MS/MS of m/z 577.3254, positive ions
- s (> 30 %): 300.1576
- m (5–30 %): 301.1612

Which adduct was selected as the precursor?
[2M+Na]+
What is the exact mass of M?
277.1678
Neutral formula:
C16H23NO3
Which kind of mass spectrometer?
Bruker timsTOF Pro 2
Collision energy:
40 eV
CCS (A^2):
234.9
